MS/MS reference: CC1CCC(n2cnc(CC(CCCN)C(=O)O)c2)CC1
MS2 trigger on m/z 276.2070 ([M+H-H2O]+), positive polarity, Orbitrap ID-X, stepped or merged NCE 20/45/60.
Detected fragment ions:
55.054 <19> "C4H7+", 81.045 <12> "C4H5N2+", 82.052 <5> "C4H6N2+", 83.060 <4> "C4H7N2+", 135.080 <3>, 135.092 <6> "C8H11N2+", 162.103 <20> "C9H12N3+", 180.113 <100> "C9H14N3O+", 276.207 <74> "C16H26N3O+"
